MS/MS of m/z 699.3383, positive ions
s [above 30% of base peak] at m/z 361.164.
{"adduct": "[2M+Na]+", "neutral_mass": "338.1743", "formula": "C19H22N4O2", "fragments": "361.164 C19H22N4NaO2+", "instrument": "Bruker timsTOF Pro 2", "collision_energy": "40 eV", "ccs": "253.2"}
